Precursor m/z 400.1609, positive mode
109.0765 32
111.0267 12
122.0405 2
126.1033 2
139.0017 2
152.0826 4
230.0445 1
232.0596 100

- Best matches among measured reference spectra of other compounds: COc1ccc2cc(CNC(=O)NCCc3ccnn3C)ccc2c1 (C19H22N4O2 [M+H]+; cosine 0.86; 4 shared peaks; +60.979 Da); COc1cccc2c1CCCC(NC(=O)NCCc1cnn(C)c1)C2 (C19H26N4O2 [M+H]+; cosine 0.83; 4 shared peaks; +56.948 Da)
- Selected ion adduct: [M+H]+
- Formulas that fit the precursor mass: C20H22FN5OS (+1.8 ppm), C11H23ClFN9O4 (-2.3 ppm), C11H26ClN9O3S (-7.9 ppm); 110 CHNOPSFCl formulas within 10 ppm
- Top-ranked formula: C20H22FN5OS
- Peak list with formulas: 232.0596 C13H11FNS+; 152.0826 C7H10N3O+; 109.0765 C6H9N2+
- Inferred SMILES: CC(NC(=O)NC1CCCc2nc(-c3ccc(F)cc3)sc21)c1nccn1C
- Identity: 3-[2-(4-fluorophenyl)-4,5,6,7-tetrahydro-1,3-benzothiazol-7-yl]-1-[1-(1-methyl-1H-imidazol-2-yl)ethyl]urea
- Instrument: Bruker timsTOF Pro 2
- CE: 40 eV
- Collision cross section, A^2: 197.7
